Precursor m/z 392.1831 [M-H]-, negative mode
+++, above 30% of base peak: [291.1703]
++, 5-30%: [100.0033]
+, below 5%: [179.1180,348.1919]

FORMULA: C19H27N3O6
CLASS: Amino acids, peptides, and analogues
NAME: Daprodustat
SMILES: O=C(O)CNC(=O)C1C(=O)N(C2CCCCC2)C(=O)N(C2CCCCC2)C1=O
INSTRUMENT: Orbitrap ID-X
COLLISION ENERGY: NCE 30%
